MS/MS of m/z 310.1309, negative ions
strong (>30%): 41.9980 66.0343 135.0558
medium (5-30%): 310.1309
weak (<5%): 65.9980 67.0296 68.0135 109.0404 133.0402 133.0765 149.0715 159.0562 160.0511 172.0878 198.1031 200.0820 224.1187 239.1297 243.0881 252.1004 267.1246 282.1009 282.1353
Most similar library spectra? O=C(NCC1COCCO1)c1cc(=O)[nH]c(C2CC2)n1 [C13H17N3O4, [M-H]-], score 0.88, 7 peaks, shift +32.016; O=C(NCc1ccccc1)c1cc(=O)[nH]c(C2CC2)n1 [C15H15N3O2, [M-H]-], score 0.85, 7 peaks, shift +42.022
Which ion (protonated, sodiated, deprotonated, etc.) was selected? [M-H]-
Formula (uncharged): C16H17N5O2
Peaks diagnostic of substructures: 41.9980 = cyanate
What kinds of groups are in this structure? amide, pyrimidine
What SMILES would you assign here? O=C(Nc1cnc(CC2CC2)nc1)c1cc(=O)[nH]c(C2CC2)n1
Instrument: Orbitrap ID-X
Energy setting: NCE 45%
